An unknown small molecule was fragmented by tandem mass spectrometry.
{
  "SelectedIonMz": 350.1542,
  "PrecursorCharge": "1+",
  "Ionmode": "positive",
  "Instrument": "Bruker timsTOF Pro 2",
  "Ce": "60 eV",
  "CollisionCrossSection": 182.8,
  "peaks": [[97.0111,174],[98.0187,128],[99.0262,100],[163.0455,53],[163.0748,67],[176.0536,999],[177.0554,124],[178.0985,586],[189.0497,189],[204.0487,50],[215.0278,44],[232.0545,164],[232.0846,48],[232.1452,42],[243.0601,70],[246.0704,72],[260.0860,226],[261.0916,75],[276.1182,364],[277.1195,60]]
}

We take [M+H]+, so the intact neutral weighs 350.1542 - 1.0073 = 349.1469 Da.
Q: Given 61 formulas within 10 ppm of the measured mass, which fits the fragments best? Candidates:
C12H18F3N7O2 -1.4 ppm, 96%
C17H23N3O3S +2.6 ppm, 96%
C15H20FN7S -4.5 ppm, 95%
C14H21F2N3O5 +5.7 ppm, 87%
Tied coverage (C17H23N3O3S / C12H18F3N7O2). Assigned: C17H23N3O3S | +2.6 ppm | RDBE 8
Top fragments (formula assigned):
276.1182 C14H18N3OS+, loss of C3H6O2 (methyl acetate or propionic acid)
260.0860 C13H14N3OS+, loss of C4H10O2
246.0704 C12H12N3OS+, loss of C5H12O2
243.0601 C13H11N2OS+, loss of C4H13NO2
232.0545 C11H10N3OS+, loss of C6H14O2
215.0278 C11H7N2OS+, loss of C6H17NO2
163.0455 C9H9NS+, loss of C8H15N2O3
Which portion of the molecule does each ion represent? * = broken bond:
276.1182 *C(C)(C)c1csc(-c2c(CC)c(CC)n[nH]c2=O)n1
232.0545 *c1csc(-c2c(CC)c(CC)n[nH]c2=O)n1
Output: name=ethyl 2-[2-(5,6-diethyl-3-oxo-2,3-dihydropyridazin-4-yl)-1,3-thiazol-4-yl]-2-methylpropanoate; formula=C17H23N3O3S; smiles=CCOC(=O)C(C)(C)c1csc(-c2c(CC)c(CC)n[nH]c2=O)n1
